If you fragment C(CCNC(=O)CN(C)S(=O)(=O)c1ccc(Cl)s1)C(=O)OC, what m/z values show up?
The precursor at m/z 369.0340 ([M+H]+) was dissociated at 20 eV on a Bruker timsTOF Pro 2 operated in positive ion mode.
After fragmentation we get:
pic 98.0612 / 34 = C5H8NO+ | pic 126.0560 / 218 = C6H8NO2+ | pic 139.0869 / 336 = C7H11N2O+ | pic 155.0821 / 333 = C7H11N2O2+ | pic 156.0896 / 391 = C7H12N2O2+ | pic 180.9183 / 160 = C4H2ClO2S2+ | pic 191.0482 / 96 = C6H11N2O3S+ | pic 219.0440 / 536 = C7H11N2O4S+ | pic 223.9609 / 999 = C6H7ClNO2S2+ | pic 337.0085 / 323 = C11H14ClN2O4S2+ | pic 369.0339 / 48 = C12H18ClN2O5S2+
